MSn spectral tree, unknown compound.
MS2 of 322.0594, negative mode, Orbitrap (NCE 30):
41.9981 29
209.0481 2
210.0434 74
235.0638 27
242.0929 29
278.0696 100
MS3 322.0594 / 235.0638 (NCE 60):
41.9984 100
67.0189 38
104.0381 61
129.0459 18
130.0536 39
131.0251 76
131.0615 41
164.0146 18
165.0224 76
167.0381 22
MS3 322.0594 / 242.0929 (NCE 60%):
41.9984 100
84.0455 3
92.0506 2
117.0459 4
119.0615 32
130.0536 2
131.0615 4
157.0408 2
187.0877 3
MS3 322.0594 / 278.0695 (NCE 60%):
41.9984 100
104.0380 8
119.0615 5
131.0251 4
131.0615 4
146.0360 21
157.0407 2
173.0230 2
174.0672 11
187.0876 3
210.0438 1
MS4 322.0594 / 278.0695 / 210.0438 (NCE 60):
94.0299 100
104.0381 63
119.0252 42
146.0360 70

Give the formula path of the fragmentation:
C14H13ClN3O4-, minus C2HNO3 gives C12H12ClN2O-
C14H13ClN3O4-, minus CHClO2 gives C13H12N3O2-
C14H13ClN3O4-, minus CO2 gives C13H13ClN3O2-, minus C4H4O gives C9H9ClN3O-
{"adduct": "[M-H]-", "formula": "C14H14ClN3O4", "smiles": "O=C1NCCN1c1cc(NC(=O)C2(C(=O)O)CC2)ccc1Cl"}
